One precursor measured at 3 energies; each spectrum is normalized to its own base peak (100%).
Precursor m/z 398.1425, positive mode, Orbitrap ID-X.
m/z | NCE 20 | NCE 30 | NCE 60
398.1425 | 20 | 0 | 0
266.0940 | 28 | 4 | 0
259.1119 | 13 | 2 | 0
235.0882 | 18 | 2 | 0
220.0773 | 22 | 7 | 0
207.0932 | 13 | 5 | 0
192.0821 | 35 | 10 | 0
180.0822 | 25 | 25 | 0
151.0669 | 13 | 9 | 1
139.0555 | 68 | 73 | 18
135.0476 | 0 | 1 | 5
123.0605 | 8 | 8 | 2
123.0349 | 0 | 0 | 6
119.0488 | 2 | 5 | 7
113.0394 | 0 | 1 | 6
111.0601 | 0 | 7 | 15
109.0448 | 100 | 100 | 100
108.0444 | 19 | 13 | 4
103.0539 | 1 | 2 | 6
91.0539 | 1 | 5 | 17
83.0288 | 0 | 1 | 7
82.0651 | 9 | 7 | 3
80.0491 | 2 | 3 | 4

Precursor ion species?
[M+H]+
Product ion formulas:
151.0669 C8H8FN2+, 139.0555 C8H8FO+, 111.0601 C7H8F+, 109.0448 C7H6F+, 91.0539 C7H7+
What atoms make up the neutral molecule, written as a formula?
C20H17F2N5O2
Enter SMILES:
c1(Cc2cccc(F)c2)noc(-c2nnn(CCOc3ccc(F)cc3)c2C)n1
